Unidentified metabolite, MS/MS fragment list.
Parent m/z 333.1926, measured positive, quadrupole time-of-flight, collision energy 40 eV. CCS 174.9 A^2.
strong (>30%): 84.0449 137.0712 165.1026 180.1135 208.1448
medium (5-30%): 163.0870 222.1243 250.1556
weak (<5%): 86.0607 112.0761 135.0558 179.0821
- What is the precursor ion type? [M+H]+
- What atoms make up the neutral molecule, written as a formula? C17H24N4O3
- Proposed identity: 5-{2-[4-(6-ethoxypyridin-2-yl)piperazin-1-yl]-2-oxoethyl}pyrrolidin-2-one
- 2D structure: CCOc1cccc(N2CCN(C(=O)CC3CCC(=O)N3)CC2)n1
